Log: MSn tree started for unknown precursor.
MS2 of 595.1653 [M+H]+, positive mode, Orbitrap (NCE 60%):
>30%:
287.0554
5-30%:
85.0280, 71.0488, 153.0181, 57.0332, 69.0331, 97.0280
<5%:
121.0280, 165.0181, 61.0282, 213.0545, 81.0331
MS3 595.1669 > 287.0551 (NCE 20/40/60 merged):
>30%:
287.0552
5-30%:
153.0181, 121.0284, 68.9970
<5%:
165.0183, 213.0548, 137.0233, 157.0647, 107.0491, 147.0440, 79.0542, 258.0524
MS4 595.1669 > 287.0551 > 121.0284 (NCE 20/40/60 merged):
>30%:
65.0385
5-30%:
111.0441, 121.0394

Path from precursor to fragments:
C27H31O15+ -(C12H20O9)-> C15H11O6+ -(C8H6O4)-> C7H5O2+
- So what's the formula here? C27H30O15
- Please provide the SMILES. OC1C(C)OC(OC2C(Oc3c(-c4ccc(O)cc4)oc4cc(O)cc(O)c4c3=O)OC(CO)C(O)C2O)C(O)C1O
- Name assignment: kaempferol 3-neohesperidoside
- Known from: Ginkgo biloba, Clitoria ternatea, Allium ursinum, Mallotus metcalfianus, among others
